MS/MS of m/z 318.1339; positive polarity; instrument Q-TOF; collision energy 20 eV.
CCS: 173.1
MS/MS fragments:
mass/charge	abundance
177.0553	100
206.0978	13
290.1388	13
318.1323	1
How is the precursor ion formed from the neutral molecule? [M+H-NH3]+. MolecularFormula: C17H22N2O5. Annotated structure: COCC1(C(N)=O)CCCN1C(=O)c1ccc2c(c1)OCCCO2.
